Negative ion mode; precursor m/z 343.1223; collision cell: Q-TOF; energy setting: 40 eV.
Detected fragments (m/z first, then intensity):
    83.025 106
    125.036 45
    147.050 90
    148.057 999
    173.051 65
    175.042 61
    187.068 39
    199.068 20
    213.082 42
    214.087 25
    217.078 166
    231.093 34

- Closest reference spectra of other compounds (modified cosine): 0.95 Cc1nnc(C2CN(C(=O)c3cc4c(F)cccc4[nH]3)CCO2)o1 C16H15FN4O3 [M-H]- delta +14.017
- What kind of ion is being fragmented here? [M-H]-
- Which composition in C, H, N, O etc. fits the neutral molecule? C17H17FN4O3
- Any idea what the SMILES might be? Cc1nnc(C2CN(C(=O)c3cc4c(C)cc(F)cc4[nH]3)CCO2)o1
